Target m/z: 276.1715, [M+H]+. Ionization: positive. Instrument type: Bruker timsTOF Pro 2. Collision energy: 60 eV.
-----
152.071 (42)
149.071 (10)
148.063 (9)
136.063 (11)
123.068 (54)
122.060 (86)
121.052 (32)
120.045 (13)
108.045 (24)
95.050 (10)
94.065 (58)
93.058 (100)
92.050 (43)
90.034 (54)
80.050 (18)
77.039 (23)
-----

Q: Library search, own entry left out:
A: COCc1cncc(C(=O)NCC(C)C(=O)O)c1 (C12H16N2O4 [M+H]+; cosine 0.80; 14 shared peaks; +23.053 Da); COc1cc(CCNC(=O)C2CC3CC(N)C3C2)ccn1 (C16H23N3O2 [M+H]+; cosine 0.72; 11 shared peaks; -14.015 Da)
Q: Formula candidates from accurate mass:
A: C13H26NO3P (-2.9 ppm), C15H21N3O2 (+3.1 ppm), C14H26ClNO2 (-3.6 ppm), C8H18FN9O (+8.7 ppm); 9 CHNOPSFCl formulas within 10 ppm
Q: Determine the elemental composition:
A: C15H21N3O2
Q: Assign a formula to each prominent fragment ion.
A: 123.068 C7H9NO+, 122.060 C7H8NO+, 94.065 C6H8N+, 93.058 C6H7N+, 90.034 C6H4N+
Q: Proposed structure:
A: COCc1cncc(C(=O)N2CC(N)C3(CCC3)C2)c1
